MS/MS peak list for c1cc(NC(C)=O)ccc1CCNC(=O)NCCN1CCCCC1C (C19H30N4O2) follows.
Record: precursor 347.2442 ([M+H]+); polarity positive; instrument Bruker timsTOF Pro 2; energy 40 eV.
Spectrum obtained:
[87.055]=0.10 C3H7N2O+
[99.055]=0.18 C4H7N2O+
[120.081]=1.00 C8H10N+
[126.128]=0.53 C8H16N+
[143.154]=0.12 C8H19N2+
[162.092]=0.83 C10H12NO+
[169.134]=0.44 C9H17N2O+
[248.140]=0.57 C13H18N3O2+
Collision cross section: 178.4
